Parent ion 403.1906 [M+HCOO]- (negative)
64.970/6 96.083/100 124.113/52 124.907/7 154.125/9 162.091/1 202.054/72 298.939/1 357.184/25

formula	C17H30N2O4S
smiles	O=C(NCCC1CCS(=O)(=O)CC1)N1CCOCC(C2CCC2)C1
name	6-cyclobutyl-N-[2-(1,1-dioxo-1lambda6-thian-4-yl)ethyl]-1,4-oxazepane-4-carboxamide
instrument	Bruker timsTOF Pro 2
collision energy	40 eV
ccs	193.7
